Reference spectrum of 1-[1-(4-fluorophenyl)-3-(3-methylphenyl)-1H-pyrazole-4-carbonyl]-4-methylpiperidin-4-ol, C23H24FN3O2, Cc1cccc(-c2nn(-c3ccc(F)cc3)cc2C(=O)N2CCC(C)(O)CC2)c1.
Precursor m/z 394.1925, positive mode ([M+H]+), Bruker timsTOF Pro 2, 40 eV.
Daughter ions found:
picco 279.0936 int. 999
picco 251.0990 int. 66
picco 158.0612 int. 20
CCS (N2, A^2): 200.9
